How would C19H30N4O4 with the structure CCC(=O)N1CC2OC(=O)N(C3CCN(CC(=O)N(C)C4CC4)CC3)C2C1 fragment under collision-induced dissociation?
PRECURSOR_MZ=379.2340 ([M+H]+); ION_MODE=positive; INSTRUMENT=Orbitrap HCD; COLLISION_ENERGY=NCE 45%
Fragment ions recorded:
237.1238:100 280.1661:50 44.0495:44 68.0494:25 114.0550:16 137.1075:14 96.0808:9 124.0757:6
